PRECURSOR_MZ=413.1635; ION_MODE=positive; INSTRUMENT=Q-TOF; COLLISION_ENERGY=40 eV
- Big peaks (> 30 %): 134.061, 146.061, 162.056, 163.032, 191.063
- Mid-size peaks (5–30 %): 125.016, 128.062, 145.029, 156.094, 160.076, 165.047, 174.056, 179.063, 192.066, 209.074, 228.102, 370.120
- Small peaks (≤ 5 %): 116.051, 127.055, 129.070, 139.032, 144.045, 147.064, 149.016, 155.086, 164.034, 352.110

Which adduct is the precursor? [M+H]+
Which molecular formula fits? C23H25ClN2O3
Which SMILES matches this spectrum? CN1CC(C(=O)NCC2(c3cccc(Cl)c3)CCOCC2)c2ccccc2C1=O
Compound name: N-{[4-(3-chlorophenyl)oxan-4-yl]methyl}-2-methyl-1-oxo-1,2,3,4-tetrahydroisoquinoline-4-carboxamide
